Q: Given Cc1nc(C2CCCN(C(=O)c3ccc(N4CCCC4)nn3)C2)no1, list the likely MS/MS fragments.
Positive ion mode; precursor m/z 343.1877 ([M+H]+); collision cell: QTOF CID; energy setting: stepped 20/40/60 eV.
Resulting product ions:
Minor: m/z 77.039	104.050	131.061 [C8H7N2+]
Moderate: m/z 120.081	148.077
Major: m/z 176.082 [C9H10N3O+]	343.188 [C17H23N6O2+]
CCS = 183.2
